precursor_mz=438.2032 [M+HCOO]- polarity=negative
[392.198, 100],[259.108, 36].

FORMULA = C23H27N3O3
PRECURSOR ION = C24H28N3O5-
FRAGMENTS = 392.198 C23H26N3O3-, 259.108 C14H15N2O3-
RDBE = 12
GROUPS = amide; lactam; benzene ring
SMILES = CCc1ccccc1N1CC(C(=O)Nc2ccc(CC(=O)N(C)C)cc2)CC1=O
INSTRUMENT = Orbitrap ID-X
COLLISION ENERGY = NCE 15
